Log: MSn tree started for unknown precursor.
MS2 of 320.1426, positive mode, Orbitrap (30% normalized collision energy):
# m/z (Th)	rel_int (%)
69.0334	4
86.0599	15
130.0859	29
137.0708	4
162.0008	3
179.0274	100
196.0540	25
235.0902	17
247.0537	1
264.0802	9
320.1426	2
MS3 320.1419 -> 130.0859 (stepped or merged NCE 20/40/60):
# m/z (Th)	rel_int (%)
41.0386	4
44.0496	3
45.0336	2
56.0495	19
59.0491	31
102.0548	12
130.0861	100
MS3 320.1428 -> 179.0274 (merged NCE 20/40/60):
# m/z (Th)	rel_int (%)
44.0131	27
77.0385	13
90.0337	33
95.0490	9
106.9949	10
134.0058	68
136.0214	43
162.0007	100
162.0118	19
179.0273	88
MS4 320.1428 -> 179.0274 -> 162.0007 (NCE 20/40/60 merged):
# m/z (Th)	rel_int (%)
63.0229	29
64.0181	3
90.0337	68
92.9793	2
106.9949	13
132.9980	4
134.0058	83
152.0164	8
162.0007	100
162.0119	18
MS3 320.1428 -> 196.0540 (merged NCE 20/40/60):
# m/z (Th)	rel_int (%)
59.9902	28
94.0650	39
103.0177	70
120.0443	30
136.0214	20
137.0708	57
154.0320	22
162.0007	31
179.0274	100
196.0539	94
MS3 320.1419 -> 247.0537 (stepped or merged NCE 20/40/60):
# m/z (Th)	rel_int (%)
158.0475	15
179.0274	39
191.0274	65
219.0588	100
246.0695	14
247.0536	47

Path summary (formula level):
C16H22N3O2S+ -(C8H15NO)-> C8H7N2OS+ -(H3N)-> C8H4NOS+
C16H22N3O2S+ -(C8H12O)-> C8H10N3OS+
C16H22N3O2S+ -(C4H11N)-> C12H11N2O2S+
PRECURSOR_TYPE: [M+H]+. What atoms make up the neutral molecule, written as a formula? C16H21N3O2S. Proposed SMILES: CC(C)(C)NC(=O)c1ccc(NC(=S)NC(=O)C2CC2)cc1.
